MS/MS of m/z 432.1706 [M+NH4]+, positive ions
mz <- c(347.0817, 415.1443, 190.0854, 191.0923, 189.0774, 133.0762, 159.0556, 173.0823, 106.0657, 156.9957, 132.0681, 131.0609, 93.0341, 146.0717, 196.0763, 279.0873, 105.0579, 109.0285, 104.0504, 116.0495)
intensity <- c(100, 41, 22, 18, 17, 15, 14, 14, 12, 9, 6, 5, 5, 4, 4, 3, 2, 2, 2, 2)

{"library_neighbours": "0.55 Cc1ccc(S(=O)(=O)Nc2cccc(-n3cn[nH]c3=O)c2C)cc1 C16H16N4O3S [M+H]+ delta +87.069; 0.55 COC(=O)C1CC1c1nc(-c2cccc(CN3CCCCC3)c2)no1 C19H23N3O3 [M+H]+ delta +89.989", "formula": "C20H22N4O4S", "smiles": "Cc1c(NS(=O)(=O)c2ccc(OC3CCCC3)cc2)cccc1-n1cn[nH]c1=O", "instrument": "Bruker timsTOF Pro 2", "collision_energy": "stepped 20/40/60 eV", "ccs": "209.8"}
